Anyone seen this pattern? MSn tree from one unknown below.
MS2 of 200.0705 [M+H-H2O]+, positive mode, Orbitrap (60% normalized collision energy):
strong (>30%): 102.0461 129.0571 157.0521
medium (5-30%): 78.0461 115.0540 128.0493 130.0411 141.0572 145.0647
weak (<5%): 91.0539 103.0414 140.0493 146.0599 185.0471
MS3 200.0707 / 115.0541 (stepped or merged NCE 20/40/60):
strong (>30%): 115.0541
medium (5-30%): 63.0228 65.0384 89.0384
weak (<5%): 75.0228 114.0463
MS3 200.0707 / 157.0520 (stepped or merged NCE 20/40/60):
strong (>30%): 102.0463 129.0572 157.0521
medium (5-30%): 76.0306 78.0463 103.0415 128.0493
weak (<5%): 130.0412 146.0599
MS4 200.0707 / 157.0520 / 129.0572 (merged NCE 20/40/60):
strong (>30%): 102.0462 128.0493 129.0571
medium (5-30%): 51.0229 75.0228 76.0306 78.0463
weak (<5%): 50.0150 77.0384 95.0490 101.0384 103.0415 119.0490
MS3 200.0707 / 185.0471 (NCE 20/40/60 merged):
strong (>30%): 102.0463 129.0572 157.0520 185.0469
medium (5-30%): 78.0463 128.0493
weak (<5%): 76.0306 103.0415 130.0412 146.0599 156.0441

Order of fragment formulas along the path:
C12H10NO2+, minus C2H3O gives C10H7NO+, minus CO gives C9H7N+
C12H10NO2+, minus CH3 gives C11H7NO2+
Formula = C12H11NO3
Smiles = COc1cccc(-c2c[nH]cc2C(=O)O)c1
Name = 4-(3-methoxyphenyl)-1H-pyrrole-3-carboxylic acid
